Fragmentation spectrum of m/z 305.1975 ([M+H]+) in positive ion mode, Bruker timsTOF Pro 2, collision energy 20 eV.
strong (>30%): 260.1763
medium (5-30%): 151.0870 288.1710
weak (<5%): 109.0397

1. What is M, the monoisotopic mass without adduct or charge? 304.1899
2. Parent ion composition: C16H25N4O2+
3. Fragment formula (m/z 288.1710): C16H22N3O2+
4. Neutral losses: H3N (ammonia) to 288.1710; CH3NO (formamide (or NH3 + CO)) to 260.1763
5. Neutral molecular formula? C16H24N4O2
6. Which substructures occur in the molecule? amide; pyrrolidine; pyrazole
7. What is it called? 2-[5-methyl-1-(propan-2-yl)-1H-pyrazole-3-carbonyl]-octahydrocyclopenta[c]pyrrole-1-carboxamide
8. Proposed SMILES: Cc1cc(C(=O)N2CC3CCCC3C2C(N)=O)nn1C(C)C
